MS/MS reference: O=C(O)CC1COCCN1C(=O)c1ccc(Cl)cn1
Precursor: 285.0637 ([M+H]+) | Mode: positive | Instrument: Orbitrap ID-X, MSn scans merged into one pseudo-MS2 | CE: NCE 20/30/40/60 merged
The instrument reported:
INTENSE (30-100%): m/z 130.005	139.006 [C6H4ClN2+]	158.000	183.032 [C8H8ClN2O+]	225.043 [C10H10ClN2O2+]
MODERATE (5-30%): m/z 45.033 [C2H5O+]	76.018 [C5H2N+]	111.995 [C5H3ClN+]
